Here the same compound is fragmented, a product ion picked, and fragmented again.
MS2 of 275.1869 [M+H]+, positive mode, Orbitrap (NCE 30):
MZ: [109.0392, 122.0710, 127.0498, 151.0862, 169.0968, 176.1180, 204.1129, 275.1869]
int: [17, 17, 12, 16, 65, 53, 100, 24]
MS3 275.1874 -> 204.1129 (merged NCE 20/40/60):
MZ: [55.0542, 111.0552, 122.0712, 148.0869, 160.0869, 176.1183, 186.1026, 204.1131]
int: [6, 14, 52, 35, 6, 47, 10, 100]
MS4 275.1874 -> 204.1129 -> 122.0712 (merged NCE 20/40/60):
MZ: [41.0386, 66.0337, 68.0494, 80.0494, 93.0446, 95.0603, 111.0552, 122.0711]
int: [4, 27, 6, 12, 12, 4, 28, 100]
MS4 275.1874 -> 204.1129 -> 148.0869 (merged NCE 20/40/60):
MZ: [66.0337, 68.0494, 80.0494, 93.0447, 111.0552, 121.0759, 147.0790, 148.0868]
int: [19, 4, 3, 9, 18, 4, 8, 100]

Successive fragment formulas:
C15H23N4O+ -(C4H9N)-> C11H14N3O+ -(C5H6O)-> C6H8N3+
C15H23N4O+ -(C4H9N)-> C11H14N3O+ -(C3H4O)-> C8H10N3+
Formula: C15H22N4O
Smiles: Cc1ccnc(N2CCC(C(=O)N3CCCC3)CC2)n1
